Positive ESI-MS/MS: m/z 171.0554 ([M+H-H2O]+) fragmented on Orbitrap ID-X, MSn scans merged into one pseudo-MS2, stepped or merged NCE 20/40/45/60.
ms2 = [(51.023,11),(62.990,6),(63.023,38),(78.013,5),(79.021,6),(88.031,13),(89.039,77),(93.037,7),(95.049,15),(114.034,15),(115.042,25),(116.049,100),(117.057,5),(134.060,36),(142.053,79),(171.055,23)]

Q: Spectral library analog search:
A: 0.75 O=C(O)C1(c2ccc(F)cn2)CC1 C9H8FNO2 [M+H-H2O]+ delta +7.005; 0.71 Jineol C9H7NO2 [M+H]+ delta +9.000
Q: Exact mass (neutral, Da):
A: 188.0586
Q: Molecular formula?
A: C10H8N2O2
Q: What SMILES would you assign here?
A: O=C(O)c1ccn(-c2ccccc2)n1
